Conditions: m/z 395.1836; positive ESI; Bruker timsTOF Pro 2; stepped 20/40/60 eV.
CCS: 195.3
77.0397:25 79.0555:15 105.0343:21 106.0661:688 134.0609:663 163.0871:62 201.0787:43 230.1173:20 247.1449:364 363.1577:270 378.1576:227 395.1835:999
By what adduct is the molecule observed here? [M+H]+
Assigned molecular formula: C20H22N6O3
Identify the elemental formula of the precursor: C20H23N6O3+
Characteristic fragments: 105.0343 = benzoyl; 77.0397 = phenyl
Give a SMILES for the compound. COC1(c2nc(-c3cnccn3)no2)CCN(Cc2ccc(C(N)=O)cc2)CC1
Name: 4-({4-methoxy-4-[3-(pyrazin-2-yl)-1,2,4-oxadiazol-5-yl]piperidin-1-yl}methyl)benzamide
